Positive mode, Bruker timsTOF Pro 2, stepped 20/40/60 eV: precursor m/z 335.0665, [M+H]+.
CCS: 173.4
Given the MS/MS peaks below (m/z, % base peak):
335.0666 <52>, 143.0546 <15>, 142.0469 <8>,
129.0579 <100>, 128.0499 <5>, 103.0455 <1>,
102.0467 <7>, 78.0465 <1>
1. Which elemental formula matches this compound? C16H12F2N2O2S
2. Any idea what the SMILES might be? CN(c1cc(F)ccc1F)S(=O)(=O)c1ccc2ncccc2c1
